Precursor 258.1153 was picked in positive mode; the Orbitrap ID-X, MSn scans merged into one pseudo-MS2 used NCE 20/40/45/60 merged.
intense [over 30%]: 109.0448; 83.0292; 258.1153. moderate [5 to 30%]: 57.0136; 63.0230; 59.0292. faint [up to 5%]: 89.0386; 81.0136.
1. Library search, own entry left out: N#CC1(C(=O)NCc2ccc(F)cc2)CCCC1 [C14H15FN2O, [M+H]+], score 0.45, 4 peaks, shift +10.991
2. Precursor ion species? [M+H]+
3. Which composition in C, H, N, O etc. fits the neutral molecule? C13H12FN5
4. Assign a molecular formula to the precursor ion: C13H13FN5+
5. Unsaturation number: 10
6. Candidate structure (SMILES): CNc1ncnc2c1ncn2Cc1ccccc1F
